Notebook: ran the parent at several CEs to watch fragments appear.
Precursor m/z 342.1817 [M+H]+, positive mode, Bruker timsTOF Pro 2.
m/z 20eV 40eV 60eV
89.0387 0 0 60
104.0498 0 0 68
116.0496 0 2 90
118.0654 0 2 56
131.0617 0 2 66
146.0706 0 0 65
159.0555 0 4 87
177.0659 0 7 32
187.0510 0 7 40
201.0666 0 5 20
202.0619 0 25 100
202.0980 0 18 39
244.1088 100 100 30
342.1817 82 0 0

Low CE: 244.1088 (C13H14N3O2+) most intense. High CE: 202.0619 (C10H8N3O2+) most intense.
1. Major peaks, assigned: 244.1088 C13H14N3O2+; 202.0980 C11H12N3O+; 202.0619 C10H8N3O2+; 201.0666 C11H9N2O2+; 187.0510 C10H7N2O2+; 159.0555 C9H7N2O+; 146.0706 C8H8N3+; 131.0617 C8H7N2+
2. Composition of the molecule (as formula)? C19H23N3O3
3. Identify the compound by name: 4-{6-cyclopropyl-3-methyl-[1,2]oxazolo[5,4-b]pyridine-4-carbonyl}-octahydro-2H-1,4-benzoxazine
4. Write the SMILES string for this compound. Cc1noc2nc(C3CC3)cc(C(=O)N3CCOC4CCCCC43)c12
